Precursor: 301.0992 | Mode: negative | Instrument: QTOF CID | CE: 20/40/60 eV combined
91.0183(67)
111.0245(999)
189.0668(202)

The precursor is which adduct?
[M-H]-
What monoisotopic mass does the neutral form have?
302.1067
What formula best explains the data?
C16H15FN2O3
What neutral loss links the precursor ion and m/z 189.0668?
C6H5FO
Please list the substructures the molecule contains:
amide; benzene ring; pyridine; pyrrolidine; aryl fluoride
Canonical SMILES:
O=C(c1cccnc1O)N1CCC(Oc2cccc(F)c2)C1
